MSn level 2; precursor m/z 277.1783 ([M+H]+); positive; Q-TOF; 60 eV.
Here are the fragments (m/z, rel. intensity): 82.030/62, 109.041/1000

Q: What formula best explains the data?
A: C13H20N6O
Q: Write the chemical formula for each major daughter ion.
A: 109.041 C5H5N2O+
Q: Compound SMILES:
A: Cc1nn(C(C)(C)C)cc1C(=O)N(C)Cc1nnc[nH]1
